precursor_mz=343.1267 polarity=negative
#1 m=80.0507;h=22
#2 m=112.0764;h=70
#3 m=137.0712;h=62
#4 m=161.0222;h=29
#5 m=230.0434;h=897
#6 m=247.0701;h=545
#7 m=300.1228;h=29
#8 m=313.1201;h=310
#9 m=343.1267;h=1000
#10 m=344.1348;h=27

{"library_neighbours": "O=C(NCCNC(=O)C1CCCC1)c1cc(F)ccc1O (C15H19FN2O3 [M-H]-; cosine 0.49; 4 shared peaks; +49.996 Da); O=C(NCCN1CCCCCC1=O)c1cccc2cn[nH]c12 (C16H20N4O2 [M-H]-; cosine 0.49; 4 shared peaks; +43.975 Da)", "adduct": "[M-H]-", "neutral_mass": "344.1348", "formula": "C16H19F3N2O3", "name": "3-[(1S,4R)-4-(hydroxymethyl)cyclopent-2-en-1-yl]-1-[(1S)-1-[4-(trifluoromethoxy)phenyl]ethyl]urea", "smiles": "CC(NC(=O)NC1C=CC(CO)C1)c1ccc(OC(F)(F)F)cc1", "instrument": "Bruker timsTOF Pro 2", "collision_energy": "20 eV", "ccs": "179.5"}
